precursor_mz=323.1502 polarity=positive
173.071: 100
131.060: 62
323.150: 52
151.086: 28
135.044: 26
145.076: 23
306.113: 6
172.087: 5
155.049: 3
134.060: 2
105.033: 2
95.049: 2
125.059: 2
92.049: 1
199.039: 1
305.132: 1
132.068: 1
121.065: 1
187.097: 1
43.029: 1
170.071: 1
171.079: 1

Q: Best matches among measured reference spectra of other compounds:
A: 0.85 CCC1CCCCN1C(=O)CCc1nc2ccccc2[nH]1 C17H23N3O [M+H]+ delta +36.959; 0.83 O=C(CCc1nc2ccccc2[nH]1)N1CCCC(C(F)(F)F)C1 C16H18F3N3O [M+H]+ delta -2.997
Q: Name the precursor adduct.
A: [M+H]+
Q: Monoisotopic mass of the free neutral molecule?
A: 322.1430
Q: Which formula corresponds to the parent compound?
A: C18H18N4O2
Q: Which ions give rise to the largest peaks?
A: 173.071 C10H9N2O+, 172.087 C10H10N3+, 151.086 C8H11N2O+, 145.076 C9H9N2+, 131.060 C8H7N2+
Q: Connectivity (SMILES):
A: COc1ccc(C=NNC(=O)CCc2nc3ccccc3[nH]2)cc1
Q: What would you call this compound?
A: 3-(1H-benzimidazol-2-yl)-N'-(4-methoxybenzylidene)propanohydrazide
Q: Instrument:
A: Orbitrap ID-X
Q: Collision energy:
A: stepped or merged NCE 20/30/45/60
